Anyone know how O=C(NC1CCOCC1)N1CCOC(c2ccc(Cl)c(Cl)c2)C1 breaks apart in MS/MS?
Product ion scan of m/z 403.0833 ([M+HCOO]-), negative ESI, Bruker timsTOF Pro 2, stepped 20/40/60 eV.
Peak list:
144.9624 3
173.9643 10
186.9723 57
200.0040 13
230.0146 100
357.0773 79
403.0824 3
